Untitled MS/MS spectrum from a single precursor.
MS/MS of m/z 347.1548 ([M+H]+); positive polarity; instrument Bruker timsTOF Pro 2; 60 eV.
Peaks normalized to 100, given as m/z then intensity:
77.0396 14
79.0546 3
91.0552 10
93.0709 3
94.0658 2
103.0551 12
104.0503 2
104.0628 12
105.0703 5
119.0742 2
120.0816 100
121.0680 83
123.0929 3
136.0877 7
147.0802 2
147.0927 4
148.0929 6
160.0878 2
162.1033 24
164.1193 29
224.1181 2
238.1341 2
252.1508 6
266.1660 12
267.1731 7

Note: [M+H]+ assumed; M = 347.1548 - 1.0073 = 346.1475 Da.
Mass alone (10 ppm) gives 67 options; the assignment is C17H22N4O2S, error +3.4 ppm, RDBE 9.
Interpretation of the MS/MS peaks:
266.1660 C17H20N3+, loss of H3NO2S
164.1193 C9H14N3+, loss of C8H9NO2S
162.1033 C9H12N3+, loss of C8H11NO2S
136.0877 C7H10N3+, loss of C10H13NO2S
120.0816 C8H10N+, loss of C9H13N3O2S
104.0628 C8H8+, loss of C9H15N4O2S
103.0551 C8H7+, loss of C9H16N4O2S
91.0552 C7H7+, loss of C10H16N4O2S; benzyl/tropylium
77.0396 C6H5+, loss of C11H18N4O2S; phenyl
Best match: 2-methyl-4-{[(2-methyl-5,6,7,8-tetrahydroquinazolin-4-yl)amino]methyl}benzene-1-sulfonamide (C17H22N4O2S), SMILES Cc1nc2c(c(NCc3ccc(S(N)(=O)=O)c(C)c3)n1)CCCC2
